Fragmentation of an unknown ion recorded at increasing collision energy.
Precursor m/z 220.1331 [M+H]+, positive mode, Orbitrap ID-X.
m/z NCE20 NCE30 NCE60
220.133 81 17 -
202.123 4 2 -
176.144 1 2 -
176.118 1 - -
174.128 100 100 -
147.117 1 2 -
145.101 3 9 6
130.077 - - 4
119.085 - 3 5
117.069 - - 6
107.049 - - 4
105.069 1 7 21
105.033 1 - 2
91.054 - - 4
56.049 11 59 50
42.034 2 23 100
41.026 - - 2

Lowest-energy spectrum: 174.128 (C12H16N+) on top. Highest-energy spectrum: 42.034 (C2H4N+) on top.
Fragment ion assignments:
174.128 C12H16N+, 105.069 C8H9+, 56.049 C3H6N+, 42.034 C2H4N+
Which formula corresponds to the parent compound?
C13H17NO2
Inferred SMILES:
C1CNCCC1(C(=O)O)c1cccc(C)c1
